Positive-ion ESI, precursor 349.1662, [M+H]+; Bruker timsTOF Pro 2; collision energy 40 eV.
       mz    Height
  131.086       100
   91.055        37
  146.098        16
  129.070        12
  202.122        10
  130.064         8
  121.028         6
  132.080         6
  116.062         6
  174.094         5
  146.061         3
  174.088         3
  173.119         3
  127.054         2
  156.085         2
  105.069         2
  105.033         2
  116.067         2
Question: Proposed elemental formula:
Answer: C20H20N4O2
Question: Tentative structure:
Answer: CC1c2ccccc2CCN1C(=O)CCn1nnc2ccccc2c1=O
